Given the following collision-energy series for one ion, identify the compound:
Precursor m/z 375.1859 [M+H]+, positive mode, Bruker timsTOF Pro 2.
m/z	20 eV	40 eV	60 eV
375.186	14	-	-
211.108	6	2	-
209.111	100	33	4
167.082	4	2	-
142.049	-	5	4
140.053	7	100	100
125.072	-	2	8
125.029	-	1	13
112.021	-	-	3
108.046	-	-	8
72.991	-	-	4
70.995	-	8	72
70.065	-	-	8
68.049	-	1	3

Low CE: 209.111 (C11H17N2S+) most intense. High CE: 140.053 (C7H10NS+) most intense.
Fragments	209.111 C11H17N2S+, 140.053 C7H10NS+, 125.029 C6H7NS+
Formula	C19H26N4O2S
Smiles	C(C)(=O)NCc1cc(OC2CCN(Cc3csc(CCC)n3)C2)ccn1
